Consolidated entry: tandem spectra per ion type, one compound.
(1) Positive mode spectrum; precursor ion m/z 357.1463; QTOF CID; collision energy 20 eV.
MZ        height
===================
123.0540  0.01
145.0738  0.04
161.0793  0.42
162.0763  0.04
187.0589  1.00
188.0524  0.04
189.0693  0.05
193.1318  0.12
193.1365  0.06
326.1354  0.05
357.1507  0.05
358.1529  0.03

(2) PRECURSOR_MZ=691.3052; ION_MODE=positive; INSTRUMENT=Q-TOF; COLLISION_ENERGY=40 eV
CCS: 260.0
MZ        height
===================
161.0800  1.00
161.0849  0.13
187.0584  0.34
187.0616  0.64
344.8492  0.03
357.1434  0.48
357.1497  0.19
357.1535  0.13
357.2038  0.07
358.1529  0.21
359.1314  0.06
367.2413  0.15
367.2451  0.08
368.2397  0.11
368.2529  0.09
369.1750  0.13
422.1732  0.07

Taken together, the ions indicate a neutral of 334.1571 from 357.1463 as [M+Na]+, 334.1580 from 691.3052 as [2M+Na]+.
Formula	C15H22N6OS
Fragments	from the [2M+Na]+ precursor, 161.0800 C6H10N4Na+
Smiles	CCCc1nc(NC(=O)NCc2nnc3n2CCC3)sc1CC
